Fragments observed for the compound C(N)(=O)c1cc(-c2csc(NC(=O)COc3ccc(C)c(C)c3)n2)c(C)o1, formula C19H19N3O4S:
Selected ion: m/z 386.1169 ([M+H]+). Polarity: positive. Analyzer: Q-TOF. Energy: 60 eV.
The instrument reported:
intense (> 30 %): 77.0390 [C6H5+] 79.0545 [C6H7+] 105.0707 [C8H9+] 111.0272 150.0253 [C7H6N2S+] 151.0330 [C7H7N2S+] 163.0333 [C8H7N2S+]
moderate (5–30 %): 91.0548 [C7H7+] 103.0547 [C8H7+] 109.0111 124.0219 136.0221 [C7H6NS+] 137.0062 164.0403 [C8H8N2S+] 165.0480 [C8H9N2S+] 177.0120 [C8H5N2OS+] 178.0198 [C8H6N2OS+] 179.0275 [C8H7N2OS+] 191.0279 [C9H7N2OS+] 193.0433 [C9H9N2OS+]
